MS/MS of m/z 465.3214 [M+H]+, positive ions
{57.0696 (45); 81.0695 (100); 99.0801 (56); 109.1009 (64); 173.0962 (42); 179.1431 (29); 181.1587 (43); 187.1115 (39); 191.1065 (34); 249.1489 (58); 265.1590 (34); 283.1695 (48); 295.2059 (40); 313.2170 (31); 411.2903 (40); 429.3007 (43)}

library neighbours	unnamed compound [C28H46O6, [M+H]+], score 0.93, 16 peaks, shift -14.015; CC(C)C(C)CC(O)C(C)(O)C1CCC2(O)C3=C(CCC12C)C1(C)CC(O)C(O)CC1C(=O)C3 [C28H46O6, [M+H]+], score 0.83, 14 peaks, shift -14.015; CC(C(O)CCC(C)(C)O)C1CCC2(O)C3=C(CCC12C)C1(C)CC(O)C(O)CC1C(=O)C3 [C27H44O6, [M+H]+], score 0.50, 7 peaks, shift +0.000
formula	C27H44O6
precursor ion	C27H45O6+
rdbe	6
np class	Terpenoids > Steroids
smiles	CC(C)CCC(O)C(C)(O)C1CCC2(O)C3=CC(=O)C4CC(O)C(O)CC4(C)C3CCC12C
name	Ponasterone A
reported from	Taxus cuspidata, Taxus brevifolia, among others
instrument	Orbitrap ID-X
collision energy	NCE 30%
